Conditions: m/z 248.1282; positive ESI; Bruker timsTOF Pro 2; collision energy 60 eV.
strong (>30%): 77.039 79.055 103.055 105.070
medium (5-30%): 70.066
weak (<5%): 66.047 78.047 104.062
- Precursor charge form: [M+H]+
- Which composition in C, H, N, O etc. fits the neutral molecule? C14H17NO3
- What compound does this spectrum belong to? 1-[2-(4-methylphenyl)acetamido]cyclobutane-1-carboxylic acid
- Structure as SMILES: O=C(Cc1ccc(C)cc1)NC1(C(=O)O)CCC1
